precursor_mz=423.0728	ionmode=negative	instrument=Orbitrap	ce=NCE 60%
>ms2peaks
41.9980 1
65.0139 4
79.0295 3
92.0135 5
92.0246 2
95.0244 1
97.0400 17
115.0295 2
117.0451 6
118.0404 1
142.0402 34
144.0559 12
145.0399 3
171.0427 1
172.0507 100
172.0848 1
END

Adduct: [M-H]-
Formula: C18H15F3N4O3S
Smiles: O=S(=O)(NCCn1ccn2nc(-c3ccco3)cc12)c1ccc(C(F)(F)F)cc1
